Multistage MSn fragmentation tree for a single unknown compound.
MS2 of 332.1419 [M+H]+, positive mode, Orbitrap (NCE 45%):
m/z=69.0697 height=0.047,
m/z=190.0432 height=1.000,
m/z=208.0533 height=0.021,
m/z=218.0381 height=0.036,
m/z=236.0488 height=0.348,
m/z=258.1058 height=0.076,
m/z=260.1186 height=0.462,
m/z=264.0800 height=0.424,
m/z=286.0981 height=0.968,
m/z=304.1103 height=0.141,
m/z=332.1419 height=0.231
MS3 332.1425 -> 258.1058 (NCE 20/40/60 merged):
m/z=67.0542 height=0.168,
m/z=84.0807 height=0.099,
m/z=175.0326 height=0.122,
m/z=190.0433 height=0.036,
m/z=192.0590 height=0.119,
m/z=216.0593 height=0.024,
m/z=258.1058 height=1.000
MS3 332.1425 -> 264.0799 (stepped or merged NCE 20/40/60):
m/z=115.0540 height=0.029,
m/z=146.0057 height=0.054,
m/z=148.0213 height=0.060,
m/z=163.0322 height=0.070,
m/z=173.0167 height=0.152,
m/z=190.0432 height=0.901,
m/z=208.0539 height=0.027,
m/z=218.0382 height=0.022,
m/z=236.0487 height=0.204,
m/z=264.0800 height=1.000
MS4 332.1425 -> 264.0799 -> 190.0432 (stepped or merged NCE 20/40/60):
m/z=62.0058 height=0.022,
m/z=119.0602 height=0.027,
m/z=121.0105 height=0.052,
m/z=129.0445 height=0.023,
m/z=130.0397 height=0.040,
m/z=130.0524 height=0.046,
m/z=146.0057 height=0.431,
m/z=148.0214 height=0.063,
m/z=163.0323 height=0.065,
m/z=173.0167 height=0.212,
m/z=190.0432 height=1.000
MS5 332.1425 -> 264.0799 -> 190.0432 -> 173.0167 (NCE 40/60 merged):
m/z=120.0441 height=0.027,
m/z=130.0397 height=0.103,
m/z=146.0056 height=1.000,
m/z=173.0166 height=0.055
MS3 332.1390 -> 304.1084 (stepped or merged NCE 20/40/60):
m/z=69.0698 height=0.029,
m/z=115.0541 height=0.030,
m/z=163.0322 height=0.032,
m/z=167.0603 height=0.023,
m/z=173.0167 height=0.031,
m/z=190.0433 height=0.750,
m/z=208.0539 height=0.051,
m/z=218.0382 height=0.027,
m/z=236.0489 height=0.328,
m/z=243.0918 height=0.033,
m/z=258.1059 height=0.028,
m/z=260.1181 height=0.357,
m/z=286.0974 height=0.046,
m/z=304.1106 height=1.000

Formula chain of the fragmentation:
C17H22N3O2S+ -(C3H6O2)-> C14H16N3S+
C17H22N3O2S+ -(C5H8)-> C12H14N3O2S+ -(C3H6O2)-> C9H8N3S+ -(H3N)-> C9H5N2S+
formula: C17H21N3O2S
smiles: CCOC(=O)C1CCc2sc3ncnc(NC4CCCC4)c3c21
